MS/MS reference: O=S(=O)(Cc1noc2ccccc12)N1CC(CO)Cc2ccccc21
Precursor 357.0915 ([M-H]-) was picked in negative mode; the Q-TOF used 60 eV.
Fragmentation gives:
93.0338,11;116.0478,29;116.0512,36;118.0292,46;130.0651,100;131.0644,14;144.0811,11;160.0777,25
CCS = 195.3
